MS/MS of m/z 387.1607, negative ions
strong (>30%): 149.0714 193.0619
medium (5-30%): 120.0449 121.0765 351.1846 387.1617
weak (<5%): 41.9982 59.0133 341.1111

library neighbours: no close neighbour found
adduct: [M+Cl]-
formula: C20H24N4O2
diagnostic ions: 41.9982 = cyanate
smiles: O=C(NC1CCCN(C(=O)c2ccccc2)C1)c1n[nH]c2c1CCCC2
instrument: Orbitrap ID-X
collision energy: NCE 15/20/60 merged
